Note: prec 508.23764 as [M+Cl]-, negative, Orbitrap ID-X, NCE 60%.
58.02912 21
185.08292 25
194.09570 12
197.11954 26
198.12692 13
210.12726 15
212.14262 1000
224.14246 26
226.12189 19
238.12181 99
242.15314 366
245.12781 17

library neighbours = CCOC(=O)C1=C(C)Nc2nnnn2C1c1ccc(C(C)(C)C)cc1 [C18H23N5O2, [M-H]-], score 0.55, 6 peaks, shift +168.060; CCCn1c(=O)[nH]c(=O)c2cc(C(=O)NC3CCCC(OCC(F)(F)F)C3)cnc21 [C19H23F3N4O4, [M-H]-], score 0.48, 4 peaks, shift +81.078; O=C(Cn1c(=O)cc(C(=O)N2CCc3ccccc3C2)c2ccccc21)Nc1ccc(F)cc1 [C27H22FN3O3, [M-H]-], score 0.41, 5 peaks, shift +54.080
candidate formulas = C29H35N3O3 (+0.8 ppm), C14H33F6N9O2 (+4.4 ppm), C22H46ClFNO2PS (+4.9 ppm), C29H35F4N (-4.9 ppm); 60 CHNOPSFCl formulas within 5 ppm
formula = C29H35N3O3
smiles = CCc1cccc2c3c([nH]c12)C(CC)(CC(=O)NCC1CC(=O)N(Cc2ccccc2)C1)OCC3
